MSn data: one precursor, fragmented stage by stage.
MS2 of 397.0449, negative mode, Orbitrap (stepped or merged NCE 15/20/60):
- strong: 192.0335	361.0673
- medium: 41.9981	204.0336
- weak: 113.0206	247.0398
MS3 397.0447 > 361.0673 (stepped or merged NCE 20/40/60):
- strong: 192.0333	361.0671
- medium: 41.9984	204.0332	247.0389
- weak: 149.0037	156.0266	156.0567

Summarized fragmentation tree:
C17H13Cl2F2N4O- -(ClH)-> C17H12ClF2N4O-
Precursor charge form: [M+Cl]-. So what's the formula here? C17H13ClF2N4O. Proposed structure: O=C(NCCc1nc(-c2ccc(Cl)cc2)n[nH]1)c1cc(F)cc(F)c1.
